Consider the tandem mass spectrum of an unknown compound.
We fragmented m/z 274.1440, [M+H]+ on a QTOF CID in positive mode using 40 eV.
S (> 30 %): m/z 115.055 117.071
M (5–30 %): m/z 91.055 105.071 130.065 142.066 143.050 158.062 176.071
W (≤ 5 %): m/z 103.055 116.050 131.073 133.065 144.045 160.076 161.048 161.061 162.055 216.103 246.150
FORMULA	C16H19NO3
GROUPS	carboxylic acid; amide; benzene ring
SMILES	CCC1(C(=O)N2CCc3c(cccc3C(=O)O)C2)CC1
